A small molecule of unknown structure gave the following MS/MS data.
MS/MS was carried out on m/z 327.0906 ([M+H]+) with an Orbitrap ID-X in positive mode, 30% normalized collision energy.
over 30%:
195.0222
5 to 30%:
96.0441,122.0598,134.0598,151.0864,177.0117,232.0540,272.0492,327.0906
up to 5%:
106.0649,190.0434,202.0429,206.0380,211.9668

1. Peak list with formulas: 232.0540 C11H10N3OS+; 177.0117 C8H5N2OS+; 151.0864 C8H11N2O+; 134.0598 C8H8NO+; 122.0598 C7H8NO+; 106.0649 C7H8N+; 96.0441 C5H6NO+
2. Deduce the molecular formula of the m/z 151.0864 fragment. C8H11N2O+
3. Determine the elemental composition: C16H14N4O2S
4. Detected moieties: amide; pyridine; thiophene; pyrazole
5. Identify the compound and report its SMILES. O=C(c1cc(-c2cccs2)[nH]n1)N1CC(Oc2cccnc2)C1
